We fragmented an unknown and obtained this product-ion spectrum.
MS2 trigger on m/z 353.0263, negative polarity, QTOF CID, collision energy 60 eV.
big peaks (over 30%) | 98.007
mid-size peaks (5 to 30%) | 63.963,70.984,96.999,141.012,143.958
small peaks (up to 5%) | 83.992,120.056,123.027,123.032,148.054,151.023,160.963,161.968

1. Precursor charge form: [M-H]-
2. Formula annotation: C14H14N2O5S2
3. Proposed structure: Cc1cc(C(=O)O)cc(S(=O)(=O)Nc2ccsc2C(N)=O)c1C
